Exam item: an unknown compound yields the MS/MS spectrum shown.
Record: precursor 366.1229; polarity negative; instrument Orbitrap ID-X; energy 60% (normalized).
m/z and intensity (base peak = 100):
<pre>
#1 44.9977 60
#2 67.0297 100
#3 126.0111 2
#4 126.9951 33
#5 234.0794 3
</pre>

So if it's [M+HCOO]-, the molecule itself is 366.1229 - 44.9982 = 321.1247 Da.
Elemental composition C16H20ClN3O2 (+0.9 ppm, RDBE 8), picked from 23 formulas within 5 ppm.
Explaining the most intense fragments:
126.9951 C6H4ClO-, loss of C11H17N3O3
67.0297 C3H3N2-, loss of C14H18ClNO4
Putative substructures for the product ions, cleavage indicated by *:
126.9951 *Oc1ccc(Cl)cc1
67.0297 *n1ccnc1
Record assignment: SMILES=CC(C)(Oc1ccc(Cl)cc1)C(=O)NCCCn1ccnc1; formula=C16H20ClN3O2
